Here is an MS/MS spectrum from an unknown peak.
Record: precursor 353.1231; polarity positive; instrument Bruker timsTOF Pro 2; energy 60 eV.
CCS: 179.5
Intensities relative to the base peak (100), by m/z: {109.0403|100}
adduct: [M+H]+
neutral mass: 352.1147
precursor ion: C16H16F3N4O2+
formula: C16H15F3N4O2
rdbe: 10
groups: benzene ring, pyrazole, trifluoromethyl
smiles: FC(F)(F)c1cc(OC(C)C)ccc1-c1noc(-c2cc(C)[nH]n2)n1
name: 5-(5-methyl-1H-pyrazol-3-yl)-3-[4-(propan-2-yloxy)-2-(trifluoromethyl)phenyl]-1,2,4-oxadiazole
